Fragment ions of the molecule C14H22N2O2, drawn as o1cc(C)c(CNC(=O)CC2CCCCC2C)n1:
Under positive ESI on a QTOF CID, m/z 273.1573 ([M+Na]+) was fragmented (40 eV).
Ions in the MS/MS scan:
# abundant, above 30% of base peak
93.0693 [C7H9+], 94.0650 [C6H8N+], 95.0600 [C5H7N2+], 135.0557 [C7H7N2O+]
# less abundant, 5-30%
118.0291
CCS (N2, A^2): 171.2
